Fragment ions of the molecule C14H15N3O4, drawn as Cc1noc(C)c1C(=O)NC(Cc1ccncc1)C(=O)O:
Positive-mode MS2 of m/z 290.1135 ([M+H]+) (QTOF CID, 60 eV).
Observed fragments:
high [over 30%]: 104.0501 [C7H6N+]
mid [5 to 30%]: 93.0579 [C6H7N+]	106.0658 [C7H8N+]	150.0556 [C8H8NO2+]
low [up to 5%]: 77.0392 [C6H5+]	78.0344 [C5H4N+]	80.0503 [C5H6N+]	94.0655 [C6H8N+]	122.0607 [C7H8NO+]
Collision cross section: 169.6
